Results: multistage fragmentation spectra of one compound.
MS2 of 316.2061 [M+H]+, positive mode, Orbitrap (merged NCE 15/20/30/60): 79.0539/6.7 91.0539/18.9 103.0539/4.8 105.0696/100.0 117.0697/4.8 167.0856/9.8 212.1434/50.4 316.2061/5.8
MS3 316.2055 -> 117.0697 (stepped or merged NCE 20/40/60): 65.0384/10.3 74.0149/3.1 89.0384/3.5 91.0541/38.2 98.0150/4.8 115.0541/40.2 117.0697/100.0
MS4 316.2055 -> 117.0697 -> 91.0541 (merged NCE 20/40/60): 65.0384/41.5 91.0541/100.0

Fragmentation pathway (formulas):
C23H26N+ -(C14H17N)-> C9H9+ -(C2H2)-> C7H7+
Predicted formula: C23H25N
How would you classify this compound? Diphenylmethanes
Q: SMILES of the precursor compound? c1cccc(C(CCNC(C)c2ccccc2)c2ccccc2)c1
Compound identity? fendiline
